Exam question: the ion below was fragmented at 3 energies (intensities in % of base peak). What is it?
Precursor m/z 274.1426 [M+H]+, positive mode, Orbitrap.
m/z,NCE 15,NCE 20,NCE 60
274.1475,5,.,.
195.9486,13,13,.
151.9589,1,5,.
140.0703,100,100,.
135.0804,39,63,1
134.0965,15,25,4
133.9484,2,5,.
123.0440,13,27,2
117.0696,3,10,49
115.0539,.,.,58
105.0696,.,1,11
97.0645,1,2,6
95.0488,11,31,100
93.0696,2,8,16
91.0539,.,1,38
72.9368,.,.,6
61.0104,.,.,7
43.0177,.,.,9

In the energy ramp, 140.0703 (C7H10NO2+) starts as the base peak and 95.0488 (C6H7O+) ends as it.
MolecularFormula: C16H19NO3. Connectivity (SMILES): Cc1ccc(CC(=O)NC(CO)c2ccccc2C)o1.
